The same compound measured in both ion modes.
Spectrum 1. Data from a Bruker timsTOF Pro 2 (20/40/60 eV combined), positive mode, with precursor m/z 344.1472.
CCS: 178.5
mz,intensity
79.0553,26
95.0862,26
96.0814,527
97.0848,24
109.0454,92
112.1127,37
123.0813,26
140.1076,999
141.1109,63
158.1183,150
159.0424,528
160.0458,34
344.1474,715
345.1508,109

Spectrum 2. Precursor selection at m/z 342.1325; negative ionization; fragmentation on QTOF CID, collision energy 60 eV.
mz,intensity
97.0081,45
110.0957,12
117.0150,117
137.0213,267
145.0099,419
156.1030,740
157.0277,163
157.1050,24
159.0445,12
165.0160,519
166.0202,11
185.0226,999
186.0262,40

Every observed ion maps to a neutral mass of 343.1399 from 344.1472 as [M+H]+; 343.1398 from 342.1325 as [M-H]-.
Which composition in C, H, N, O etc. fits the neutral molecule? C17H20F3NO3. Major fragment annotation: from the [M-H]- precursor, 185.0226 C9H4F3O-; 165.0160 C9H3F2O-; 156.1030 C8H14NO2-; 145.0099 C9H2FO-; 137.0213 C8H3F2-. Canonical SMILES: O=C(O)CC1CCCN(C(=O)Cc2ccc(C(F)(F)F)cc2)CC1.
